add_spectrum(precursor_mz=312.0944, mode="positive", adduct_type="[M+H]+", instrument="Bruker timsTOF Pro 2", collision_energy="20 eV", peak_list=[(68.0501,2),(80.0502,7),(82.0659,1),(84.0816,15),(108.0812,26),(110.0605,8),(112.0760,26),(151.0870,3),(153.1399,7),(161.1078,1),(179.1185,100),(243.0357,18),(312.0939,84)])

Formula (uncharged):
C14H18ClN3OS
Proposed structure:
O=C(Nc1ccsc1Cl)N1CCC(N2CC=CC2)CC1
What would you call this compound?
N-(2-chlorothiophen-3-yl)-4-(2,5-dihydro-1H-pyrrol-1-yl)piperidine-1-carboxamide
